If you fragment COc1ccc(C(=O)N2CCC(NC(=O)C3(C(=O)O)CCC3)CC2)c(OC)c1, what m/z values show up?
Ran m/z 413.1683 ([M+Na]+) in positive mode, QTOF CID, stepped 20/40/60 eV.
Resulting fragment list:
LARGE (> 30 %): 287.1362 [C14H20N2NaO3+]	369.1793 [C19H26N2NaO4+]	413.1669 [C20H26N2NaO6+]
MEDIUM (5–30 %): 90.9777 [C3NaO2+]
SMALL (≤ 5 %): 207.0842	189.1055
